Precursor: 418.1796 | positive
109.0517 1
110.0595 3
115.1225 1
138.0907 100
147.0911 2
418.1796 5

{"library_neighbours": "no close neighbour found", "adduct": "[M+H]+", "neutral_mass": "417.1722", "candidate_formulas": "C21H27N3O4S (+0.2 ppm), C16H30F2NO7P (-1.1 ppm), C14H27N9O2S2 (-1.4 ppm), C19H29FNO6P (+1.6 ppm), C13H31N5O6S2 (+1.8 ppm); 65 CHNOPSFCl formulas within 5 ppm", "formula": "C21H27N3O4S", "rdbe": "10", "smiles": "O=S(=O)(CCC)N1CCCc2cc(NC(=O)Nc3ccccc3OCC)ccc21", "instrument": "Orbitrap ID-X", "collision_energy": "20% (normalized)"}
